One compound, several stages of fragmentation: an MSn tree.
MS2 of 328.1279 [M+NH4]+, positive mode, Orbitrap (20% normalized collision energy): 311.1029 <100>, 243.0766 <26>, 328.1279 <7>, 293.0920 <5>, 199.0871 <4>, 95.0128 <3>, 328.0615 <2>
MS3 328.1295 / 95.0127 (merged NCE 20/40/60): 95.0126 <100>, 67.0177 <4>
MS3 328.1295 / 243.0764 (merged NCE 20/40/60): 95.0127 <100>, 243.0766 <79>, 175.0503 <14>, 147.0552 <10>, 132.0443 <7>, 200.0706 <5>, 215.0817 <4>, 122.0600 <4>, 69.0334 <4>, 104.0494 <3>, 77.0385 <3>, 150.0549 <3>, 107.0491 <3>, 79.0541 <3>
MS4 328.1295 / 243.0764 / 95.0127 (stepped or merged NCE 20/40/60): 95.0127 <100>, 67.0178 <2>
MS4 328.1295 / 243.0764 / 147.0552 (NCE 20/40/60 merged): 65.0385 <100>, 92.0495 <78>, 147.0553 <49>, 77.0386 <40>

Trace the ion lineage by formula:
C17H18N3O4+, minus C12H15N3O2 gives C5H3O2+
C17H18N3O4+, minus C4H7NO gives C13H11N2O3+, minus C8H8N2O gives C5H3O2+
C17H18N3O4+, minus C4H7NO gives C13H11N2O3+, minus C5H4O2 gives C8H7N2O+
Determine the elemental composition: C17H14N2O4. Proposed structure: Cc1ccc(NC(=O)c2ccco2)cc1NC(=O)c1ccco1.
